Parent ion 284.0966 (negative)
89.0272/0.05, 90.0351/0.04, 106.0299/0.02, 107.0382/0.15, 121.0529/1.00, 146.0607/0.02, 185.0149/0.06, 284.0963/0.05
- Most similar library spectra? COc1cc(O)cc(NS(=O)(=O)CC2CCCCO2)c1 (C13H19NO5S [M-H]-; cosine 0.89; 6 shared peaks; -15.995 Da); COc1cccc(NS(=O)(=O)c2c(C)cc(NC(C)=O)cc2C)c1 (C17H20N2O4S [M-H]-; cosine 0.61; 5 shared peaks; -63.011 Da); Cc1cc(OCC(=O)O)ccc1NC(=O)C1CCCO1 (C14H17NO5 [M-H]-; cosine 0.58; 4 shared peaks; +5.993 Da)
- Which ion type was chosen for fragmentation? [M-H]-
- Candidate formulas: C13H19NO4S (+1.4 ppm), C10H17F2NO6 (+5.2 ppm), C12H22Cl2FNO (-8.3 ppm), C9H12F5N5 (+9.1 ppm); 28 CHNOPSFCl formulas within 10 ppm
- Assigned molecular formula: C13H19NO4S
- Assigned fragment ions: 185.0149 C7H7NO3S-, 121.0529 C7H7NO-, 107.0382 C6H5NO-, 90.0351 C6H4N-, 89.0272 C6H3N-
- Structure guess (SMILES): COc1cccc(NS(=O)(=O)CC2CCCCO2)c1
- Instrument: Bruker timsTOF Pro 2
- Collision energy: 40 eV
- Collision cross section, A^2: 167.1
